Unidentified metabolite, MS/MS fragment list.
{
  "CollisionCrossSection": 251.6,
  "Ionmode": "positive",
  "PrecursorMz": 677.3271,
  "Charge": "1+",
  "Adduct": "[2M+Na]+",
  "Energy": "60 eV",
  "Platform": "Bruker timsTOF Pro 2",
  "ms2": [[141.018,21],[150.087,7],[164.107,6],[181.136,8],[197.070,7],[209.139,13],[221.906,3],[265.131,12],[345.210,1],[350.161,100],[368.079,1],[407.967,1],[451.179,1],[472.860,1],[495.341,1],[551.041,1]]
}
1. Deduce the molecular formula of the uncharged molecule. C17H21N5O2
2. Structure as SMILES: N#Cc1ccccc1OCCN1CCCC(O)(Cn2ccnn2)C1
